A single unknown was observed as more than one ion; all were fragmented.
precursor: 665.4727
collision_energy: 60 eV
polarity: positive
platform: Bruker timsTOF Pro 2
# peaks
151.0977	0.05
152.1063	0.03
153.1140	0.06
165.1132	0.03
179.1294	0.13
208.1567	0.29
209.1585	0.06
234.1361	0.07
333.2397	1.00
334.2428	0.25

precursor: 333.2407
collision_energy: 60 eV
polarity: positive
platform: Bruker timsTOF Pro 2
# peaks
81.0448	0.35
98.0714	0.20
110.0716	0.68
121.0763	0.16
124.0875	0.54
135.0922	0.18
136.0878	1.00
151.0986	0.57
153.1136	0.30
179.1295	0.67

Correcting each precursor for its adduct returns 332.2327 from 665.4727 as [2M+H]+, 332.2334 from 333.2407 as [M+H]+.
Question: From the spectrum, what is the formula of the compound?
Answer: C17H28N6O
Question: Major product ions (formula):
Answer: from the [2M+H]+ precursor, 333.2397 C17H29N6O+; 234.1361 C11H16N5O+; 208.1567 C10H18N5+; 179.1294 C9H15N4+; 153.1140 C7H13N4+
Question: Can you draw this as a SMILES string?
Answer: CCc1nnc2n1CCN(C1CN(C(=O)NCC3CCCC3)C1)C2
